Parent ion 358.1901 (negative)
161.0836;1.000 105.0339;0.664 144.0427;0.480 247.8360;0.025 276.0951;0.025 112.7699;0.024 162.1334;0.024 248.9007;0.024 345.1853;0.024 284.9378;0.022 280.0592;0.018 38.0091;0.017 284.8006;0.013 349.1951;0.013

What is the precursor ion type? [M-H]-. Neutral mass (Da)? 359.1957. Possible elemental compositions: C15H32ClF2N3S (+0.1 ppm), C10H30ClN9OS (-2.4 ppm), C18H25N5O3 (+4.6 ppm), C15H26F5N3O (-6.2 ppm), C10H24F3N9O2 (-8.7 ppm); 38 CHNOPSFCl formulas within 10 ppm. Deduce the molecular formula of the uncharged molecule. C18H25N5O3. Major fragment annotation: 161.0836 C8H9N4-. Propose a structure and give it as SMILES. Cc1nn(C)c2ncc(NC(=O)N3CC(C)OC4(CCOCC4)C3)cc12. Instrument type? Bruker timsTOF Pro 2. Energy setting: 60 eV. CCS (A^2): 204.3.
